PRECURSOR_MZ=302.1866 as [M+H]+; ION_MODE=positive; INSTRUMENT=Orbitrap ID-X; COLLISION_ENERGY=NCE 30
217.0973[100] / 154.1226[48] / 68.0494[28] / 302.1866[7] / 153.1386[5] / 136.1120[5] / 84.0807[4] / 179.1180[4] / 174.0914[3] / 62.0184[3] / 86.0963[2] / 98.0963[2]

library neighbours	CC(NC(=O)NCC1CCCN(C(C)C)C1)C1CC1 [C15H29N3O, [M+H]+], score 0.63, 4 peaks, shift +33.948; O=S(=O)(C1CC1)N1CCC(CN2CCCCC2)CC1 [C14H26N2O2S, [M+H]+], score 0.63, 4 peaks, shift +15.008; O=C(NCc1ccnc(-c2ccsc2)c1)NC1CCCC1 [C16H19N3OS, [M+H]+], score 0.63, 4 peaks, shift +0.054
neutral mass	301.1790
formula	C17H23N3O2
fragments	217.0973 C12H13N2O2+; 153.1386 C9H17N2+; 136.1120 C9H14N+; 84.0807 C5H10N+; 68.0494 C4H6N+
smiles	COc1ccc(NC(=O)NCC#CCN2CCCCC2)cc1
